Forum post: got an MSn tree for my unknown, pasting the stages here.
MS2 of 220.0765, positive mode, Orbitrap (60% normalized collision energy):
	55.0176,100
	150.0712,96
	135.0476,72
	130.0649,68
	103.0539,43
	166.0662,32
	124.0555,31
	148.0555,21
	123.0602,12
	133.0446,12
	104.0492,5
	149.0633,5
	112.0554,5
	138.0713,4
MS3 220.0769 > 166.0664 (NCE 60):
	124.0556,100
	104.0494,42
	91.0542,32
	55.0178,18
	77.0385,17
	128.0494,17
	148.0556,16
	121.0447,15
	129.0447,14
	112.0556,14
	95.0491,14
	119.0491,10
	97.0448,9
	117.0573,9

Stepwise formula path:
C12H11FNO2+ -(C3H2O)-> C9H9FNO+
- How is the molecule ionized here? [M+H-H2O]+
- what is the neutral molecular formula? C12H12FNO3
- Can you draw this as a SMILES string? O=C(O)CCN1C(=O)CCc2cc(F)ccc21
